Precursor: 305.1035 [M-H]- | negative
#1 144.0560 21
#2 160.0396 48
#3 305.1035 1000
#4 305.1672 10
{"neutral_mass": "306.1117", "candidate_formulas": "C9H18N6O4S (-0.8 ppm), C17H22OS2 (-1.4 ppm), C9H15F5N4O2 (-2.4 ppm), C17H14N4O2 (-2.9 ppm); 23 CHNOPSFCl formulas within 5 ppm", "formula": "C17H14N4O2", "precursor_ion": "C17H13N4O2-", "rdbe": "13", "groups": "amide, ketone, benzene ring, pyridine, pyrazole", "smiles": "CC(=O)c1cccc(NC(=O)c2ccc(-n3cccn3)nc2)c1", "instrument": "Orbitrap ID-X", "collision_energy": "NCE 20%"}
